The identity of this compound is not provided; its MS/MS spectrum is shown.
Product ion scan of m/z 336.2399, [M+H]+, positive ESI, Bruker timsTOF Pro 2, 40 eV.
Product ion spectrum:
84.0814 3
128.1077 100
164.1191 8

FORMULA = C17H29N5O2
SMILES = Cn1nccc1N1CCCC(NC(=O)C(C)(C)N2CCOCC2)C1
